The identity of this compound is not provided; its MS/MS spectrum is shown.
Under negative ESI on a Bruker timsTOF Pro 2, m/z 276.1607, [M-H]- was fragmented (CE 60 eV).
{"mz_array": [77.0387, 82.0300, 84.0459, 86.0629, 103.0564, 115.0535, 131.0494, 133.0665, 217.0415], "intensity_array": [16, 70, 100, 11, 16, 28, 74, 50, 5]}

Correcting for [M-H]-, the parent compound comes out at 276.1607 + 1.0073 = 277.1680 Da.
Candidate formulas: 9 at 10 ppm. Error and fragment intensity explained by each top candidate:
C16H23NO3 +0.7 ppm, 91%
C9H20FN7O2 +6.2 ppm, 78%
C14H20FN5 -8.3 ppm, 88%
Note: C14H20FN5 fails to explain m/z 86.0629, but C16H23NO3 accounts for it as C4H8NO-.
Scoring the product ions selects C16H23NO3 (mass error +0.7 ppm, RDBE 6).
Breaking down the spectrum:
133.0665 C9H9O-, loss of C7H13NO2
103.0564 C8H7-, loss of C8H15NO3
84.0459 C4H6NO-, loss of C12H16O2
82.0300 C4H4NO-, loss of C12H18O2
77.0387 C6H5-, loss of C10H17NO3
For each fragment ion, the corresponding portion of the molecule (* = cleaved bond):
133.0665 *OCCCc1ccccc1
103.0564 *CCc1ccccc1
84.0459 *OC1CCN(*)C1
82.0300 *OC1CCN(*)C1
Identification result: 3-[3-(3-phenylpropoxy)pyrrolidin-1-yl]propanoic acid (C16H23NO3) with SMILES O=C(O)CCN1CCC(OCCCc2ccccc2)C1.
